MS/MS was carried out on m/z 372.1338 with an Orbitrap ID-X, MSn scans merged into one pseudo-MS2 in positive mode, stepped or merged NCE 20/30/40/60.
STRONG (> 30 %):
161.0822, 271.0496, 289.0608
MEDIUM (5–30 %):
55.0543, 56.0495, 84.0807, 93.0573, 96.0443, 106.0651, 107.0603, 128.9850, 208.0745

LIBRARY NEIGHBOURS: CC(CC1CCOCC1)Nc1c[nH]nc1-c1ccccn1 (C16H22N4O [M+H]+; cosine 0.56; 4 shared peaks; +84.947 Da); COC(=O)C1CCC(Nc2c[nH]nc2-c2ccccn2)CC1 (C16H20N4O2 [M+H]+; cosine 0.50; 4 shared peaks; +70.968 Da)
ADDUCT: [M+H]+
CANDIDATE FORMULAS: C19H21ClF3NO (+0.4 ppm), C17H18ClN7O (+1.0 ppm), C15H17N9OS (-3.1 ppm); 48 CHNOPSFCl formulas within 5 ppm
FORMULA: C17H18ClN7O
FRAGMENTS: 289.0608 C12H10ClN6O+; 271.0496 C12H8ClN6+; 161.0822 C8H9N4+
DIAGNOSTIC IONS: 84.0807 = tetrahydropyridinium (piperidine type)
CLASS: Organic acids and derivatives > Carboxylic acids and derivatives > Carboxylic acid derivatives
SMILES: O=C(Nc1cn[nH]c1-c1ccccn1)c1nn(C2CCNCC2)cc1Cl
